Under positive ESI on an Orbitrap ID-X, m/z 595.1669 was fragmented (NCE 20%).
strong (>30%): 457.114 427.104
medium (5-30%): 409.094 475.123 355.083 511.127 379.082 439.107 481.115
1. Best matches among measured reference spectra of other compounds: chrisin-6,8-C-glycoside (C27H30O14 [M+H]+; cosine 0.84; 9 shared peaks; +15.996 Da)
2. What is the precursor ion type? [M+H]+
3. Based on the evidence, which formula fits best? C27H30O15
4. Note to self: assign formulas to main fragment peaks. 457.114 C23H21O10+; 427.104 C22H19O9+; 409.094 C22H17O8+
5. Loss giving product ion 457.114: C4H10O5
6. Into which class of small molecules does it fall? Flavonoid glycosides
7. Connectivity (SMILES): O=c1cc(-c2ccc(O)cc2)oc2c(C3OC(CO)C(O)C(O)C3O)c(O)c(C3OC(CO)C(O)C(O)C3O)c(O)c12
8. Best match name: Vicenin 2
